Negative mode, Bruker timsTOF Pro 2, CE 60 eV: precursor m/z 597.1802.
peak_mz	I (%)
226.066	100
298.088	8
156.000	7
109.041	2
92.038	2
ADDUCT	[2M-H]-
FORMULA	C12H17N3O4S
SMILES	O=C(O)CCNc1cc(S(=O)(=O)N2CCCC2)ccn1
